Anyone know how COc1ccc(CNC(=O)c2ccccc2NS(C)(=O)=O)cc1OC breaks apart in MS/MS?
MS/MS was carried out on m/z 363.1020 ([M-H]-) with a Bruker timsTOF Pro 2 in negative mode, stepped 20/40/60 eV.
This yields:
# major [above 30% of base peak]
285.1253 [C16H17N2O3-]	363.1025 [C17H19N2O5S-]
# moderate [5-30%]
135.0331	136.0403	150.0562 [C8H8NO2-]	254.0705	255.0779	269.0942 [C15H13N2O3-]
CCS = 185.0
